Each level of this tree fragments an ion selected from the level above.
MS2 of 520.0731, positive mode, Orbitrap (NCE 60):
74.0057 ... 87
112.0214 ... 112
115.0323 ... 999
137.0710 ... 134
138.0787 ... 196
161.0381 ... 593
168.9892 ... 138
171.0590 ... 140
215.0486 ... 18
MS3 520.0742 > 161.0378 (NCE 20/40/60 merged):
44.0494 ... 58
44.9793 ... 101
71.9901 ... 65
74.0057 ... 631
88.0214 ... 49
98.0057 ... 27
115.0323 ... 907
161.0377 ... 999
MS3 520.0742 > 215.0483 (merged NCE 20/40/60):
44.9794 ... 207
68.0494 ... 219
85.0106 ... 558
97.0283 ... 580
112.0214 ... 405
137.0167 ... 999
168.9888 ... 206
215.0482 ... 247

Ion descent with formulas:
C16H22N7O7S3+ -(C11H13N5O5S2)-> C5H9N2O2S+
C16H22N7O7S3+ -(C8H11N5O4S2)-> C8H11N2O3S+
What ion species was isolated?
[M+H]+
What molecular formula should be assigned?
C16H21N7O7S3
So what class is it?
Beta lactams
Deduced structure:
COC1(NC(=O)CSCC(N)C(=O)O)C(=O)N2C(C(=O)O)=C(CSc3nnnn3C)CSC21
Which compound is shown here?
Cefminox
